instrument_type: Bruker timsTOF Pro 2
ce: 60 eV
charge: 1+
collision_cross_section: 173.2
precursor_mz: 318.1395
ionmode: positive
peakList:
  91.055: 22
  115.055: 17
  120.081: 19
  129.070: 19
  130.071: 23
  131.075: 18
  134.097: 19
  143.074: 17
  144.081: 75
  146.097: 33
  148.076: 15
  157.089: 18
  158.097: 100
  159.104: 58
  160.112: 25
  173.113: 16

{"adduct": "[M+H]+", "neutral_mass": "317.1310", "precursor_ion": "C15H20N5OS+", "fragments": "160.112 C11H14N+, 159.104 C11H13N+, 158.097 C11H12N+, 146.097 C10H12N+, 144.081 C10H10N+, 134.097 C9H12N+, 120.081 C8H10N+, 91.055 C7H7+", "diagnostic_ions": "91.055 = benzyl/tropylium", "formula": "C15H19N5OS", "rdbe": "9", "groups": "aniline nitrogen, urea, benzene ring, pyrrolidine", "smiles": "CN(C)c1cccc(C2CCCN2C(=O)Nc2cnns2)c1", "name": "2-[3-(dimethylamino)phenyl]-N-(1,2,3-thiadiazol-5-yl)pyrrolidine-1-carboxamide"}
